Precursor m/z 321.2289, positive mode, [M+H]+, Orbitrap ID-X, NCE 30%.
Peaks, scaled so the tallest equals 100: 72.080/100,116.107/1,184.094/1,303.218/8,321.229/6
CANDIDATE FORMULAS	C17H28N4O2 (+1.2 ppm), C14H29FN4O3 (-2.3 ppm), C12H29ClN8 (+3.9 ppm), C15H33N2O3P (-3.9 ppm), C16H33ClN2O2 (-4.5 ppm); 7 CHNOPSFCl formulas within 5 ppm
FORMULA	C17H28N4O2
FRAGMENTS	303.218 C17H27N4O+, 72.080 C4H10N+
NEUTRAL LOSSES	H2O (water) to 303.218
SMILES	CN(C)CCOc1cc(CNC(=O)N2CCCC2(C)C)ccn1
